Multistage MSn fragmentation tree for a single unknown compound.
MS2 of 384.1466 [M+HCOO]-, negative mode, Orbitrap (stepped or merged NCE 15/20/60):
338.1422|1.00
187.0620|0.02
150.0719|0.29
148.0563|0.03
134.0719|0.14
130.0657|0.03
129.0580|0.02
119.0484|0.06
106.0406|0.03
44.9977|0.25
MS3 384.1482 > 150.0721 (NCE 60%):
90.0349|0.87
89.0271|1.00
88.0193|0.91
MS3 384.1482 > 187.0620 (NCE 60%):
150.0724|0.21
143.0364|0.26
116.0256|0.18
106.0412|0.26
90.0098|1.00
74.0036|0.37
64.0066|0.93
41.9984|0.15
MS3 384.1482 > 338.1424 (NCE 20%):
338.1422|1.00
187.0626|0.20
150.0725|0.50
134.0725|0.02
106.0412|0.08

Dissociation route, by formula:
C19H19FN5O3- -(C10H10N4O3)-> C9H9FN-
C19H19FN5O3- -(C10H12FNO2)-> C9H7N4O-
C19H19FN5O3- -(CH2O2)-> C18H17FN5O-
- From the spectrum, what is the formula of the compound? C18H18FN5O
- Annotated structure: Cn1cc(-c2nn(C)cc2C(=O)Nc2ccc(F)c(C3CC3)c2)cn1
